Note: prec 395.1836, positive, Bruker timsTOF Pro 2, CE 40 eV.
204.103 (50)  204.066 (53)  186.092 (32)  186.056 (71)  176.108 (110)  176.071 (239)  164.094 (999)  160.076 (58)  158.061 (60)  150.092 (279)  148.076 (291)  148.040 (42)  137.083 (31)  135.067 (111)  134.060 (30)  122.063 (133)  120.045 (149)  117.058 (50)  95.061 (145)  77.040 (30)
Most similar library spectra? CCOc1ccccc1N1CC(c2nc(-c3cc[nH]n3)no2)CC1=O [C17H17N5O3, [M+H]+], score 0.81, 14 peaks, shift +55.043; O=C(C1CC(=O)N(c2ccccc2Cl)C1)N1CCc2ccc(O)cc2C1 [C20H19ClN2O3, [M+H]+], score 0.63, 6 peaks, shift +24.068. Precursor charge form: [M+H]+. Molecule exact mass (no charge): 394.1753. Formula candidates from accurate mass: C20H22N6O3 (+2.5 ppm), C14H30ClF3N4OS (-4.5 ppm), C20H24F6O (+8.1 ppm); 105 CHNOPSFCl formulas within 10 ppm. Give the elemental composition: C20H22N6O3. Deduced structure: CCNc1cnc(-c2noc(C3CC(=O)N(c4ccccc4OCC)C3)n2)cn1.
